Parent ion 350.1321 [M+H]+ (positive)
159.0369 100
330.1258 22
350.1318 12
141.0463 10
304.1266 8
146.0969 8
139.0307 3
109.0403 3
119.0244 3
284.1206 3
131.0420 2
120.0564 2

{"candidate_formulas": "C12H20F5N3OS (+0.3 ppm), C14H18F3N3O4 (-0.3 ppm), C17H17F2N3O3 (+2.9 ppm), C11H22ClF2N3O5 (+9.2 ppm); 77 CHNOPSFCl formulas within 10 ppm", "formula": "C17H17F2N3O3", "fragments": "330.1258 C17H17FN3O3+, 304.1266 C16H16F2N3O+, 159.0369 C6H5F2N2O+, 146.0969 C10H12N+, 141.0463 C6H6FN2O+", "rdbe": "10", "groups": "carboxylic acid, amide, benzene ring, pyrrolidine, pyrazole", "smiles": "Cn1ncc(C(=O)N2CCC(C(=O)O)(c3ccccc3)C2)c1C(F)F", "instrument": "Bruker timsTOF Pro 2", "collision_energy": "stepped 20/40/60 eV", "ccs": "177.6"}
